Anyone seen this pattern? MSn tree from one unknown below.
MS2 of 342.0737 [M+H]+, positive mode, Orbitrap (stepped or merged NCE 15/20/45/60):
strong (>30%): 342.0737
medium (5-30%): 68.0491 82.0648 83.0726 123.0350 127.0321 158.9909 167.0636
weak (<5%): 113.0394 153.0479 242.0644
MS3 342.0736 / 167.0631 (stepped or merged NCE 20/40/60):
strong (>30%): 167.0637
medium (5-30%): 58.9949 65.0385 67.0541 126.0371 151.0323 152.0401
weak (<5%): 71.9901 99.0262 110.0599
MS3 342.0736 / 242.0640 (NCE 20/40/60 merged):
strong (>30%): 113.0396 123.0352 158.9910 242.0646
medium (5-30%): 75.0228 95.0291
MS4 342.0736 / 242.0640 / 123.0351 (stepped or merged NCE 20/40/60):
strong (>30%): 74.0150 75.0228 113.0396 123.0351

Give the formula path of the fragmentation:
C14H17FN3O2S2+, minus C6H6FNO2S gives C8H11N2S+
C14H17FN3O2S2+, minus C3H4N2S gives C11H13FNO2S+, minus C8H4F gives C3H9NO2S+
Formula: C14H16FN3O2S2
Smiles: Cc1nnc(C2CCCN(S(=O)(=O)c3ccc(F)cc3)C2)s1
